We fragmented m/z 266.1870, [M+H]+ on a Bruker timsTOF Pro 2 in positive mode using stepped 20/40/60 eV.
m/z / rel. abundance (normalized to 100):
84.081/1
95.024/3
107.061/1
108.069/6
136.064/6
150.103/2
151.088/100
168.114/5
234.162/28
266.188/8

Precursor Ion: C14H24N3O2+
Fragments: 234.162 C13H20N3O+; 151.088 C8H11N2O+; 108.069 C6H8N2+
Neutral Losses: CH4O (methanol) to 234.162
Formula: C14H23N3O2
Rdbe: 5
Smiles: COCC1CCC1NC(=O)c1cc(C(C)(C)C)n[nH]1
